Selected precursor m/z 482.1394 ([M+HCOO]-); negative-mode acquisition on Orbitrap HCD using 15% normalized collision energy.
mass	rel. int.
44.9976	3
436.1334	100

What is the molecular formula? C23H23N3O4S. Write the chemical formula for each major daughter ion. 436.1334 C23H22N3O4S-. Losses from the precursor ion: CH2O2 (formic acid from the adduct) to 436.1334. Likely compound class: Benzenoids > Benzene and substituted derivatives. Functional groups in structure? amide; methoxy; thioether; benzene ring; indole. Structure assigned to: N-(4-{[2-(5-METHOXY-1H-INDOL-3-YL)ETHYL]CARBAMOYL}PHENYL)-5,6-DIHYDRO-1,4-OXATHIINE-2-CARBOXAMIDE. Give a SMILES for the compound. COc1ccc2[nH]cc(CCNC(=O)c3ccc(NC(=O)C4=CSCCO4)cc3)c2c1.
